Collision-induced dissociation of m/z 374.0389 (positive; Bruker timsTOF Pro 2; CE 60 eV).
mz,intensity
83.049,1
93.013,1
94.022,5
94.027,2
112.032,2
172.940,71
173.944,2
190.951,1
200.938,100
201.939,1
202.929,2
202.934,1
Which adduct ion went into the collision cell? [M+H]+. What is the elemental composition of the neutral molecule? C15H17BrFNO4. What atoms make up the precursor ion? C15H18BrFNO4+. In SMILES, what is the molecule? O=C(O)CCN(C(=O)c1ccc(Br)c(F)c1)C1CCOCC1.
